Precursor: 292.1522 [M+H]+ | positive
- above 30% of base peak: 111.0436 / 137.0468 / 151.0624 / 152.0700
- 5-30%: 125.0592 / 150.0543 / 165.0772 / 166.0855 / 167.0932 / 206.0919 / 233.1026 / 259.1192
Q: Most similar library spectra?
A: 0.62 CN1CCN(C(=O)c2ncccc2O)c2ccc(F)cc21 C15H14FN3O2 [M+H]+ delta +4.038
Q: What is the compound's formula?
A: C12H17N7O2
Q: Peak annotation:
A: 151.0624 C6H7N4O+, 137.0468 C5H5N4O+
Q: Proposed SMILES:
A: COc1c(N)ncnc1N1CCOC(c2nc(C)n[nH]2)C1
Q: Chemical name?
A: 5-methoxy-6-[2-(3-methyl-1H-1,2,4-triazol-5-yl)morpholin-4-yl]pyrimidin-4-amine
Q: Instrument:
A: Bruker timsTOF Pro 2
Q: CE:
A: 40 eV
Q: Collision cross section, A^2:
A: 164.4
